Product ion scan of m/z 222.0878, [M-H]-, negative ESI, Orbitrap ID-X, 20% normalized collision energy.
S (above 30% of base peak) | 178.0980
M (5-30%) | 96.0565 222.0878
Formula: C10H13N3O3
Precursor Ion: C10H12N3O3-
Fragments: 178.0980 C9H12N3O-, 96.0565 C4H6N3-
Groups: carboxylic acid; lactam; pyrazole
Smiles: Cn1cc(N2CC(C(=O)O)CCC2=O)cn1
